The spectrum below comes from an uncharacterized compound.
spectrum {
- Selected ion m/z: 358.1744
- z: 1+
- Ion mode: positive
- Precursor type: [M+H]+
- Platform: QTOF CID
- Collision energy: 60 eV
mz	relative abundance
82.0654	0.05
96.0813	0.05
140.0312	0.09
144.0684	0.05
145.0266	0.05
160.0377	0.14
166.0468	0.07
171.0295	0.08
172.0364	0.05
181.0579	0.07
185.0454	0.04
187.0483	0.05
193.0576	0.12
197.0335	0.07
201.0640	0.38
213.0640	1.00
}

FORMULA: C17H22F3N3O2
SMILES: C1(CNCc2nc3cc(C(F)(F)F)ccc3n2C)(OC)CCOCC1
NAME: [(4-methoxyoxan-4-yl)methyl]({[1-methyl-5-(trifluoromethyl)-1H-1,3-benzodiazol-2-yl]methyl})amine
